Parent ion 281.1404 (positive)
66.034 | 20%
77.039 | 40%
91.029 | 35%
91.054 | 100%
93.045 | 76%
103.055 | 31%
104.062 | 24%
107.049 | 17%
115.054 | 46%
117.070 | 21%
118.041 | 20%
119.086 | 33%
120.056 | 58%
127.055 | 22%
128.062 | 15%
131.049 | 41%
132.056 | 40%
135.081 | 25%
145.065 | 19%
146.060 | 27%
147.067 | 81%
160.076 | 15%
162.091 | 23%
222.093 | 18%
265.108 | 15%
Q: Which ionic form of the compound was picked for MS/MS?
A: [M+H]+
Q: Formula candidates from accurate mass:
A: C16H16N4O (+2.5 ppm), C12H21FO6 (+3.2 ppm), C15H20O5 (+7.3 ppm), C11H22FN2O3P (-7.4 ppm), C12H22ClFN2O2 (-8.1 ppm); 20 CHNOPSFCl formulas within 10 ppm
Q: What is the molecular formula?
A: C16H16N4O
Q: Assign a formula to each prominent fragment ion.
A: 147.067 C7H7N4+; 120.056 C6H6N3+; 115.054 C9H7+; 93.045 C5H5N2+; 91.054 C7H7+
Q: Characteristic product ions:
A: 91.054 = benzyl/tropylium; 77.039 = phenyl
Q: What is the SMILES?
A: Cc1cnc(N2CCc3cc(O)c(C)cc3C2)c(C#N)n1
Q: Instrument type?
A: Bruker timsTOF Pro 2
Q: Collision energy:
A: 60 eV
Q: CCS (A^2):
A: 173.2
